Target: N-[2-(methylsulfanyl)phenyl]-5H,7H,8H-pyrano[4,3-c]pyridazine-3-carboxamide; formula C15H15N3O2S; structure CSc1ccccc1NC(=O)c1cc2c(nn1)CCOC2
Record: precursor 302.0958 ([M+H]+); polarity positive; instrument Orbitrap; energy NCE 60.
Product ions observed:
43.018 13, 51.023 11, 62.018 18, 77.038 100, 79.021 7, 95.049 9, 105.033 7, 148.021 9
